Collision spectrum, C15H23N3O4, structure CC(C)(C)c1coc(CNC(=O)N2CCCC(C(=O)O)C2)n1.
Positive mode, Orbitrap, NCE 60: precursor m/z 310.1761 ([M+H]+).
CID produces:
Strong [> 30 %]: 54.0336; 84.0804; 110.0961. Medium [5–30 %]: 55.0540; 56.0492; 57.0696; 112.0754; 128.0702; 130.0859; 138.0910. Weak [≤ 5 %]: 67.0539; 181.0969.
